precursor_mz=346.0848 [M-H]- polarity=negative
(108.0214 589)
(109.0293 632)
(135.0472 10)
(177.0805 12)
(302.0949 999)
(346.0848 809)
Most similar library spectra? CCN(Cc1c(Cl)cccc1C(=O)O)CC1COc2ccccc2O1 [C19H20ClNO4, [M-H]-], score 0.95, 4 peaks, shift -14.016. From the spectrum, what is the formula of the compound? C18H18ClNO4. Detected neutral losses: CO2 (carbon dioxide) to 302.0949. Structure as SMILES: CN(Cc1c(Cl)cccc1C(=O)O)CC1COc2ccccc2O1. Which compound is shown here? 3-chloro-2-({[(2,3-dihydro-1,4-benzodioxin-2-yl)methyl](methyl)amino}methyl)benzoic acid. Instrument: Bruker timsTOF Pro 2. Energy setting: 20 eV. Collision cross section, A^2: 259.4.
